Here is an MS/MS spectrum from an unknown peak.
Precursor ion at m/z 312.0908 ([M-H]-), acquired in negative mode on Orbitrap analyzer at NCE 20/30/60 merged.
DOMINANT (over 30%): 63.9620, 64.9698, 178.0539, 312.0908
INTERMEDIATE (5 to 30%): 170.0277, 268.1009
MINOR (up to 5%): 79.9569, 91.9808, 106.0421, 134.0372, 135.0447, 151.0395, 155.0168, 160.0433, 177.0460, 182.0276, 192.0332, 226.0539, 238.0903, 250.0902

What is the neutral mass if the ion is [M-H]-? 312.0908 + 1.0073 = 313.0981 Da.
There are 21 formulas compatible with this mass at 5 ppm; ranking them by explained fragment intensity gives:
C14H19NO5S -1.0 ppm, 100%
C8H20N5O4PS +2.3 ppm, 89%
C9H20ClN5O3S +1.7 ppm, 85%
Top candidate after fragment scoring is C14H19NO5S at -1.0 ppm with RDBE 6.
Fragment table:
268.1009 C13H18NO3S-, loss of carbon dioxide (CO2)
226.0539 C10H12NO3S-, loss of C4H6O2
178.0539 C6H12NO3S-, loss of C8H6O2
170.0277 C7H8NO2S-, loss of C7H10O3
160.0433 C6H10NO2S-, loss of C8H8O3
64.9698 HO2S-, loss of C14H17NO3
63.9620 O2S-, loss of C14H18NO3
Here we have 4-[2-(oxolan-2-yl)ethylsulfamoylmethyl]benzoic acid, C14H19NO5S, whose SMILES is O=C(O)c1ccc(CS(=O)(=O)NCCC2CCCO2)cc1.
